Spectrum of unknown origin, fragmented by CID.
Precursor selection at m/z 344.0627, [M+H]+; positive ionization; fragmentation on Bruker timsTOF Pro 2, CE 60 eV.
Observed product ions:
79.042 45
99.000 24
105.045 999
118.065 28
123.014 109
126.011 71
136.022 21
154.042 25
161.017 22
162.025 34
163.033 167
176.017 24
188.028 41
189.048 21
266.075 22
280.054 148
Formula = C17H14ClN3OS
Smiles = c1cccc(Cl)c1N(CC)C(=O)c1cnc(-c2ccncc2)s1
